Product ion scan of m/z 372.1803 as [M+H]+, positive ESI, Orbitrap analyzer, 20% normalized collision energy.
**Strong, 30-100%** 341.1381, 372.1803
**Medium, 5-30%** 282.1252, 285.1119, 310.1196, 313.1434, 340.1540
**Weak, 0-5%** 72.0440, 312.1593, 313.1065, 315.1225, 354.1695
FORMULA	C21H25NO5
RDBE	10
GROUPS	methoxy; secondary amine; benzene ring
SMILES	CNC1CCc2cc(OC)c(OC)c(OC)c2-c2ccc(OC)c(=O)cc21
NAME	Demecolcine
